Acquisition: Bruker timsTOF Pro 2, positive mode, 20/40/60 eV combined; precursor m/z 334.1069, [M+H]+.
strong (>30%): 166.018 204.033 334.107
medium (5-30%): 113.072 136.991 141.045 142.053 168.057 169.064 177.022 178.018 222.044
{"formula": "C15H16ClN5O2", "smiles": "CCn1cc(OC2CN(c3ncc(C#N)cc3Cl)CC2O)cn1"}
